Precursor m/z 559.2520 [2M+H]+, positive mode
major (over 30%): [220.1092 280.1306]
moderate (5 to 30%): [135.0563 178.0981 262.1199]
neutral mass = 279.1219
formula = C13H17N3O4
smiles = O=C(O)CC1COCCN1C(=O)c1cc(C2CC2)[nH]n1
name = 2-[4-(5-cyclopropyl-1H-pyrazole-3-carbonyl)morpholin-3-yl]acetic acid
instrument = Bruker timsTOF Pro 2
collision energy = 20/40/60 eV combined
ccs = 226.7
